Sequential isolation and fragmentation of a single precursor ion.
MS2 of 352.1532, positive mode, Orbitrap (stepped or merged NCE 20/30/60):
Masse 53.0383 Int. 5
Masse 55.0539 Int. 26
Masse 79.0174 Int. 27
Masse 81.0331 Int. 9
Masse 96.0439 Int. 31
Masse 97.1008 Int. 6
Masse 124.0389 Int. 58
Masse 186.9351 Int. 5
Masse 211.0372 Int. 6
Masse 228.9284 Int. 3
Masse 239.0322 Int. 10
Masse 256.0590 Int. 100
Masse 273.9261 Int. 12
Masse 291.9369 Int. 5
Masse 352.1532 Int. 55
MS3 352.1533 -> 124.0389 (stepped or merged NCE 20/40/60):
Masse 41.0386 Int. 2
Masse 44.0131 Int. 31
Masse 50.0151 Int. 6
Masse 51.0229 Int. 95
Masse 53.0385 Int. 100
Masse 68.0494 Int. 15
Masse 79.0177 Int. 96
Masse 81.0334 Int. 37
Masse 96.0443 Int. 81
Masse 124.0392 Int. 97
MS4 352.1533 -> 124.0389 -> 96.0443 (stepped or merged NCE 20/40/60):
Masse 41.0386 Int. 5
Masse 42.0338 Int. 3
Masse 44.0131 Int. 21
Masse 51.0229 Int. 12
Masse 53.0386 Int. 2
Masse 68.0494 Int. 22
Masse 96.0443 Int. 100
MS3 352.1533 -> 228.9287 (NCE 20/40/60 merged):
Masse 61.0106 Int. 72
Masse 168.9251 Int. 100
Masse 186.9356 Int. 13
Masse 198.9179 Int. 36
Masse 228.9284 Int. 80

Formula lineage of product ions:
C16H22F4NO3+ -(C10H16F4O)-> C6H6NO2+ -(CO)-> C5H6NO+
{"adduct": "[M+H]+", "formula": "C16H21F4NO3", "smiles": "O=C(NC1CCCCCC1)c1ccc(COCC(F)(F)C(F)F)o1"}
